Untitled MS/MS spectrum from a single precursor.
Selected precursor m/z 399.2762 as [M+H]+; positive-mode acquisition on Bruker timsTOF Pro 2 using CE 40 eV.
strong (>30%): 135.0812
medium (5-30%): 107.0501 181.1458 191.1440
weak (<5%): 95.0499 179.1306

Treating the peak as [M+H]+ leaves a neutral of 399.2762 - 1.0073 = 398.2689 Da.
Elemental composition C23H34N4O2 (+1.9 ppm, RDBE 9), picked from 38 formulas within 10 ppm.
Given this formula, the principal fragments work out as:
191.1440 C13H19O+, loss of C10H16N4O
181.1458 C9H17N4+, loss of C14H18O2
135.0812 C9H11O+, loss of C14H24N4O
107.0501 C7H7O+, loss of C16H28N4O
Bond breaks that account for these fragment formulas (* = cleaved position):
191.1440 *C(C)(C)c1ccc(OCC(C)C)cc1
181.1458 *N1CCC(c2n[nH]c(CC)n2)CC1
107.0501 *COc1ccc(*)cc1
Candidate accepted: CCc1nc(C2CCN(C(=O)C(C)(C)c3ccc(OCC(C)C)cc3)CC2)n[nH]1, C23H34N4O2.
